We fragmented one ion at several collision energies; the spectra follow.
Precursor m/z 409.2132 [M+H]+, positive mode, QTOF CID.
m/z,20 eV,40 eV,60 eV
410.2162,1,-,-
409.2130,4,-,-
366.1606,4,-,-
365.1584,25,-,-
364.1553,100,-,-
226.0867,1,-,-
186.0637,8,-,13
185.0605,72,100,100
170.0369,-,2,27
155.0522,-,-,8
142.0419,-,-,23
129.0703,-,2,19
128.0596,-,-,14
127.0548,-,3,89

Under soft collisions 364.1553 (C22H22NO4+) leads; under hard collisions 185.0605 (C12H9O2+) leads.
Question: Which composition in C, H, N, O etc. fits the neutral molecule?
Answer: C24H28N2O4
Question: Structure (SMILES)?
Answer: COc1ccc(C(CNC(=O)c2cc3ccccc3cc2OC)N(C)C)cc1OC
